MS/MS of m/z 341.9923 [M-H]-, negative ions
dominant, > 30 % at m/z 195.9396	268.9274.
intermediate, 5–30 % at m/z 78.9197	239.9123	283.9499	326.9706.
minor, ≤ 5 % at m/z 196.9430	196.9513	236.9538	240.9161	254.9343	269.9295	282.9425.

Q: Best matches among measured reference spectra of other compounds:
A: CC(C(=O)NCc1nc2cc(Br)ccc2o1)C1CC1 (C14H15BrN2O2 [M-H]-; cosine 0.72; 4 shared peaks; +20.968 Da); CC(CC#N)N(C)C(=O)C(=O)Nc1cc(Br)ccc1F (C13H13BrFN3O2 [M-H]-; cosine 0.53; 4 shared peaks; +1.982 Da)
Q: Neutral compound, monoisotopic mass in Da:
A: 342.9990
Q: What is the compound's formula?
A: C12H14BrN3O2S
Q: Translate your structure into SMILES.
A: COc1ccc(-c2nnc(SCCCO)[nH]2)cc1Br
Q: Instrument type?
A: Bruker timsTOF Pro 2
Q: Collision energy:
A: 40 eV
Q: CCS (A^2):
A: 172.8
